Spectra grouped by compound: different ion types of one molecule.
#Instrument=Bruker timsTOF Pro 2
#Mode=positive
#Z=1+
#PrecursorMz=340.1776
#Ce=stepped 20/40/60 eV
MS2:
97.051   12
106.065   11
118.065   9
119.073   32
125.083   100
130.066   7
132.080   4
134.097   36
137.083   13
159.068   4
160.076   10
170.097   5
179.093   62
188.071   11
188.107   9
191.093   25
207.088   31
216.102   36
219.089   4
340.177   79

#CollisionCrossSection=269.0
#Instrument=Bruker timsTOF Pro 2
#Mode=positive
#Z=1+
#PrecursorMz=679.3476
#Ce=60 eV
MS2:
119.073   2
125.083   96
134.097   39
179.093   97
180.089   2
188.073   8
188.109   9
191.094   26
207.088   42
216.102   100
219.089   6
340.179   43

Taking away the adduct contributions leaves 339.1703 from 340.1776 as [M+H]+; 339.1702 from 679.3476 as [2M+H]+.
- Deduce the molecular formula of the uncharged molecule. C18H21N5O2
- Assign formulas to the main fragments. from the [2M+H]+ precursor, 216.102 C13H14NO2+, 207.088 C9H11N4O2+, 179.093 C8H11N4O+, 134.097 C9H12N+, 125.083 C5H9N4+
- In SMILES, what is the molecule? CCc1ccccc1N1CC(C(=O)N2CCCn3ncnc32)CC1=O
